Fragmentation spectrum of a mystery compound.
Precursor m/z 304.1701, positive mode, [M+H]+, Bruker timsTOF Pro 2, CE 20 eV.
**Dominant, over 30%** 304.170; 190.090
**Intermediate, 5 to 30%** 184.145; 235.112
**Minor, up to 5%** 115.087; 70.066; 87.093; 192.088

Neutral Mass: 303.1617
Formula: C13H25N3O3S
Groups: amide, secondary amine, sulfonamide, piperazine, pyrrolidine
Smiles: C(C(C)C)S(=O)(=O)N1CCCC1C(=O)N1CCNCC1
Name: 1-[1-(2-methylpropanesulfonyl)pyrrolidine-2-carbonyl]piperazine
